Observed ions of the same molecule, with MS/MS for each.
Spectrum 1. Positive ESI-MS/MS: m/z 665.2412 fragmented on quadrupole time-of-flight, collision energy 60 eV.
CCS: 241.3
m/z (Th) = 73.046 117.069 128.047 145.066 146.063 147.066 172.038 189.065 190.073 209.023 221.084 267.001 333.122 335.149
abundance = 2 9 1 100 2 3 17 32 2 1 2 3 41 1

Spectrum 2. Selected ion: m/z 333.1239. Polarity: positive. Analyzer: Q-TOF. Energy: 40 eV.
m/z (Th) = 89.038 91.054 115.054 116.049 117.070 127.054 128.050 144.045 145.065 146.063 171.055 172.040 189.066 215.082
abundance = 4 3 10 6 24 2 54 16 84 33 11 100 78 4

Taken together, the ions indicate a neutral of 332.1170 from 665.2412 as [2M+H]+; 332.1166 from 333.1239 as [M+H]+.
{"formula": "C20H16N2O3", "fragments": "from the [M+H]+ precursor, 189.066 C10H9N2O2+; 172.040 C10H6NO2+; 145.065 C10H9O+; 128.050 C9H6N+; 117.070 C9H9+", "smiles": "CC(NC(=O)c1c[nH]c(=O)c2ccccc12)c1cc2ccccc2o1", "name": "N-[1-(1-benzofuran-2-yl)ethyl]-1-oxo-1,2-dihydroisoquinoline-4-carboxamide"}
